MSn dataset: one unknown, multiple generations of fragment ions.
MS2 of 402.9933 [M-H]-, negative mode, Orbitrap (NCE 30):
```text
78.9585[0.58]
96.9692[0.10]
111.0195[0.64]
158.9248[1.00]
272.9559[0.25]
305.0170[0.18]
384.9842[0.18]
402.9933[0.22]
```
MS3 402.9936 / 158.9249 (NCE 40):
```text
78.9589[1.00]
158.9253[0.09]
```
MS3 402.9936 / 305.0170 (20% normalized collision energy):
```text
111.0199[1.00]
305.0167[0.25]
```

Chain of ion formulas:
C9H13N2O12P2-, minus C9H12N2O6 gives HO6P2-
C9H13N2O12P2-, minus H3O4P gives C9H10N2O8P-
- Identify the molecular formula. C9H14N2O12P2
- What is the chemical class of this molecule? Pyrimidine ribonucleotides
- Compound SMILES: O=c1ccn(C2OC(COP(=O)(O)OP(=O)(O)O)C(O)C2O)c(=O)[nH]1
- Common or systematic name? UDP
- Which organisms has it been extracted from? Homo sapiens, Escherichia coli, among others
